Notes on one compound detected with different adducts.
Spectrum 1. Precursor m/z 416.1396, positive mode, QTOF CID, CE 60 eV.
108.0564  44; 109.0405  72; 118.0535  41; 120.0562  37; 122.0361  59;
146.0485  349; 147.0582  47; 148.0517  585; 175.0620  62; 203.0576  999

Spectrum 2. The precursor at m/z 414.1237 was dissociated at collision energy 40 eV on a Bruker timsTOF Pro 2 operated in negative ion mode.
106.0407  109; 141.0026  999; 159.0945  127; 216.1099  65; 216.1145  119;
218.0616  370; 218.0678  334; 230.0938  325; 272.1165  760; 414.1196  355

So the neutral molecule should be 415.1323 from 416.1396 as [M+H]+, 415.1310 from 414.1237 as [M-H]-.
- Which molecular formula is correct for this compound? C19H21N5O4S
- Interpreted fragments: from the [M-H]- precursor, 272.1165 C13H14N5O2-, 218.0678 C9H8N5O2-, 141.0026 C6H5O2S-, 106.0407 C5H4N3-
- Assigned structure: c1cccc(S(=O)(=O)CC(CC)NC(=O)c2cnn(-c3ccc(=O)[nH]n3)c2C)c1
- What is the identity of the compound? N-[1-(benzenesulfonyl)butan-2-yl]-5-methyl-1-(6-oxo-1,6-dihydropyridazin-3-yl)-1H-pyrazole-4-carboxamide
